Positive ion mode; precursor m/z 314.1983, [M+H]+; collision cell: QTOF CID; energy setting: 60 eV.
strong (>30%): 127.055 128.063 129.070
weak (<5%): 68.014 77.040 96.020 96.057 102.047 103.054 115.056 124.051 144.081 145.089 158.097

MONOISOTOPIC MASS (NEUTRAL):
313.1903
Deduce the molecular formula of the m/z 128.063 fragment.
C10H8+
Molecular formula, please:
C17H23N5O
RDBE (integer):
9
Identify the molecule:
N-{[2-(dimethylamino)-2,3-dihydro-1H-inden-2-yl]methyl}-1-ethyl-1H-1,2,3-triazole-5-carboxamide
Resolved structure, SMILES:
O=C(NCC1(N(C)C)Cc2ccccc2C1)c1cnnn1CC
